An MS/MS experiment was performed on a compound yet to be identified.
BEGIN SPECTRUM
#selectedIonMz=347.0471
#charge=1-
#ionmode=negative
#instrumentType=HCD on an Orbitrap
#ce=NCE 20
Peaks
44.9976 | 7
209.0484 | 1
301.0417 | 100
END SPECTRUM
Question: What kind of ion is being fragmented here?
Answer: [M+HCOO]-
Question: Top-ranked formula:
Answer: C12H15ClN2O3S
Question: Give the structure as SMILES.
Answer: CCC(=O)Nc1ccc(Cl)c(N2CCCS2(=O)=O)c1
